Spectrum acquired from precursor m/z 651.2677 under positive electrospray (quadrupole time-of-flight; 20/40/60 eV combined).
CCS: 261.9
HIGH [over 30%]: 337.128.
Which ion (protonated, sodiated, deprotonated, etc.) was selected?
[2M+Na]+
Formula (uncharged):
C16H18N4O3
Precursor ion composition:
C32H36N8NaO6+
